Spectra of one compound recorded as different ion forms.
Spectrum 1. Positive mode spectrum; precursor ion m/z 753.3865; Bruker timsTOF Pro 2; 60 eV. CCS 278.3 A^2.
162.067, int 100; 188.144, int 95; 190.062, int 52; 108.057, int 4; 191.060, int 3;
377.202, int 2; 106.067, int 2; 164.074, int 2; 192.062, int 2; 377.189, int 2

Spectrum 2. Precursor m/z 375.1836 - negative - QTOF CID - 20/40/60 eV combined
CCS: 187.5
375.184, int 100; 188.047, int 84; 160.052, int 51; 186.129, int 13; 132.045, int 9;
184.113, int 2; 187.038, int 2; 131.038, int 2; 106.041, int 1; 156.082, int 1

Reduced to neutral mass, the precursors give 376.1896 from 753.3865 as [2M+H]+, 376.1909 from 375.1836 as [M-H]-.
Neutral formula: C22H24N4O2. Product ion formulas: from the [2M+H]+ precursor, 190.062 C9H8N3O2+; 188.144 C13H18N+; 162.067 C8H8N3O+; 108.057 C5H6N3+. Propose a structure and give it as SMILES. n1ccc2[nH]c(C)c(CC(=O)N3c4ccccc4C4(C)CCCCC34)c(=O)n12.
